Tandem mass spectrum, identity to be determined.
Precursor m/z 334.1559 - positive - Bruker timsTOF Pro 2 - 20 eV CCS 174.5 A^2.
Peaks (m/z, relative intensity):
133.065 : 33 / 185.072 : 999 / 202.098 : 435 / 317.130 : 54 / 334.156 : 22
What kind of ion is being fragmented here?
[M+H]+
What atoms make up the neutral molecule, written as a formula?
C20H19N3O2
Name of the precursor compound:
N-[(1R,2S)-2-hydroxy-2,3-dihydro-1H-inden-1-yl]-1-methyl-5-phenyl-1H-pyrazole-4-carboxamide
What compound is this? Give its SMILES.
n1(C)ncc(C(=O)NC2c3ccccc3CC2O)c1-c1ccccc1
